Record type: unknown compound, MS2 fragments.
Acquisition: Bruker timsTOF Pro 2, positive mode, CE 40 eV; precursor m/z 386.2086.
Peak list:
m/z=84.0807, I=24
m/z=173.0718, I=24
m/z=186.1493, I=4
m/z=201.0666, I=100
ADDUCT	[M+H]+
FORMULA	C21H27N3O4
NAME	2-(3-oxo-3-{4-[(oxolan-2-yl)methoxy]piperidin-1-yl}propyl)-3,4-dihydroquinazolin-4-one
SMILES	C1CC(OCC2CCCO2)CCN1C(=O)CCc1nc2ccccc2c(=O)[nH]1
